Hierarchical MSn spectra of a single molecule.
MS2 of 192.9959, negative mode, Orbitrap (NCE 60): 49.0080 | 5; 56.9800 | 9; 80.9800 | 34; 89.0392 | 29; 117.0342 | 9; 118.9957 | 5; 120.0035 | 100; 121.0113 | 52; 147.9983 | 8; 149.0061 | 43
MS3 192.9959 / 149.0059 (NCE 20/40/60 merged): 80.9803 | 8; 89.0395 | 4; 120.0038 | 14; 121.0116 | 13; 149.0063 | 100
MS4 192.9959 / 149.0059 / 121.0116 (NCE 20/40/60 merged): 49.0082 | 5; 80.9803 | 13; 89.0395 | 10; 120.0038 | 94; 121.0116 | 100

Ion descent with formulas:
C9H5O3S-, minus CO2 gives C8H5OS-, minus CO gives C7H5S-
{"adduct": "[M-H]-", "formula": "C9H6O3S", "smiles": "s1ccc2c(O)cc(C(=O)O)cc12"}
